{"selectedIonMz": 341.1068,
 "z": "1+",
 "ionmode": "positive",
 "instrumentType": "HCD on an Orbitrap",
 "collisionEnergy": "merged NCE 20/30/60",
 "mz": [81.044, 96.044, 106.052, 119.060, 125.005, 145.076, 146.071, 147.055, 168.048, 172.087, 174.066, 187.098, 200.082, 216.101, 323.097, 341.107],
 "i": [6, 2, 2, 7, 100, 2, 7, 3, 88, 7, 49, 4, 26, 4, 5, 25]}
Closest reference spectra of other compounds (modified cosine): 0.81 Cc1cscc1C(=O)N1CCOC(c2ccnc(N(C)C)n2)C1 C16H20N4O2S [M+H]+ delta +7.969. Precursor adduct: [M+H]+. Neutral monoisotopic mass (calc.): 340.0994. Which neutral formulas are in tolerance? C17H16N4O2S (+0.4 ppm), C11H21ClF4N2OS (-1.2 ppm), C13H19ClF2N2O4 (-1.8 ppm), C11H22Cl2N6S (-2.5 ppm), C12H16F4N4OS (+4.2 ppm); 45 CHNOPSFCl formulas within 5 ppm. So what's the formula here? C17H16N4O2S. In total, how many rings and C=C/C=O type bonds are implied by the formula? 12. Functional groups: amide; furan; thiophene; imidazole; pyrazole. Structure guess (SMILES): Cc1csc(C(=O)NCCn2ccn3nc(-c4ccco4)cc23)c1.
